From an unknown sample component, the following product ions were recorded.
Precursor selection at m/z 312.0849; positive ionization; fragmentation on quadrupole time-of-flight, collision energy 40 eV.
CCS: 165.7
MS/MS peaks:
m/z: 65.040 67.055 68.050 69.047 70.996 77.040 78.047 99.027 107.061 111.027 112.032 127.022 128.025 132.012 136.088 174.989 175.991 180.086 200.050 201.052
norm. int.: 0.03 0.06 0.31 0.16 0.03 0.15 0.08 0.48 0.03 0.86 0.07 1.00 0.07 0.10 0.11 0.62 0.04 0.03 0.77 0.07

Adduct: [M+H]+
Neutral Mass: 311.0762
Precursor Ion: C13H18N3O2S2+
Fragments: 200.050 C7H10N3O2S+; 174.989 C6H7O2S2+; 136.088 C7H10N3+; 132.012 C4H6NO2S+; 111.027 C6H7S+; 99.027 C5H7S+; 68.050 C4H6N+
Formula: C13H17N3O2S2
Rdbe: 7
Groups: sulfonamide; pyrrolidine; thiophene; pyrazole
Smiles: Cc1cc(C)c(S(=O)(=O)N2CCC(n3cccn3)C2)s1
Name: 1-{1-[(3,5-dimethylthiophen-2-yl)sulfonyl]pyrrolidin-3-yl}-1H-pyrazole
